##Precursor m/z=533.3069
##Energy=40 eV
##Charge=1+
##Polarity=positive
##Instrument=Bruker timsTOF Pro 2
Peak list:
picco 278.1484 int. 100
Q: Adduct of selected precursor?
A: [2M+Na]+
Q: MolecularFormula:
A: C12H21N3O3
Q: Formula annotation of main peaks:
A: 278.1484 C12H21N3NaO3+
